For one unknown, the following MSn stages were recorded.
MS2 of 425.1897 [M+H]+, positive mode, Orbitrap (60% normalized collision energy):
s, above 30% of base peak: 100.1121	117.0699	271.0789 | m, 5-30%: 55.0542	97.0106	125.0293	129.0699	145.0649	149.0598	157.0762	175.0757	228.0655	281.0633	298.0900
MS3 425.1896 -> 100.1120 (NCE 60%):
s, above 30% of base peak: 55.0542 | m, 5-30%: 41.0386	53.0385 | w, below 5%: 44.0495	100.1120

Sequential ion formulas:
C24H29N2O3S+ -(C18H15NO3S)-> C6H14N+
formula	C24H28N2O3S
smiles	c1ccsc1C(CNC(=O)c1cc(=O)c2c(C)cc(C)cc2o1)N1CCCCCC1
